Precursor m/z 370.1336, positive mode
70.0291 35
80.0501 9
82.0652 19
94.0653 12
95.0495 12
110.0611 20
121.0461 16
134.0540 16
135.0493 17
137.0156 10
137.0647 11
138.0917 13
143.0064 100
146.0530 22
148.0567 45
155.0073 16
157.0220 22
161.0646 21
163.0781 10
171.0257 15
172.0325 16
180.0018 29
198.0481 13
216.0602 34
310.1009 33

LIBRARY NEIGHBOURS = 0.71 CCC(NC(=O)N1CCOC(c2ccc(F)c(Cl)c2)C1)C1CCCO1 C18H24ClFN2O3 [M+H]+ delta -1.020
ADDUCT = [M+H]+
NEUTRAL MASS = 369.1255
FORMULA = C17H21ClFN3O3
FRAGMENTS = 310.1009 C16H18ClFNO2+, 216.0602 C10H12ClFNO+, 148.0567 C9H7FN+, 143.0064 C7H5ClF+, 70.0291 C3H4NO+
SMILES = NC(=O)N1CCC(C(=O)N2CCOC(c3ccc(F)c(Cl)c3)C2)CC1
NAME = 4-[2-(3-chloro-4-fluorophenyl)morpholine-4-carbonyl]piperidine-1-carboxamide
INSTRUMENT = Bruker timsTOF Pro 2
COLLISION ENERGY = 60 eV
CCS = 175.8
